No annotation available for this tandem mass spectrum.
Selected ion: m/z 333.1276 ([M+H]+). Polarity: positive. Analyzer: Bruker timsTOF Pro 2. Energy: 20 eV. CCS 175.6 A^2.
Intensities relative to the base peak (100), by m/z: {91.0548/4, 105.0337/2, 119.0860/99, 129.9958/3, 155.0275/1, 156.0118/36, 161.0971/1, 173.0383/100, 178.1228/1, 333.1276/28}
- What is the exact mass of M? 332.1195
- State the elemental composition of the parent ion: C17H21N2O3S+
- Exercise: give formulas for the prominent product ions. 156.0118 C6H6NO2S+; 119.0860 C9H11+
- Propose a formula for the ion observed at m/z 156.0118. C6H6NO2S+
- Identify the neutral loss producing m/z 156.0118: C11H15NO
- Anyone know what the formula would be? C17H20N2O3S
- From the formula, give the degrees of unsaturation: 9
- Which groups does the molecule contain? carboxylic acid, amide, benzene ring, thiazole
- Connectivity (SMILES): CC(NC(=O)CC(C)(C)c1ccccc1)c1ncc(C(=O)O)s1
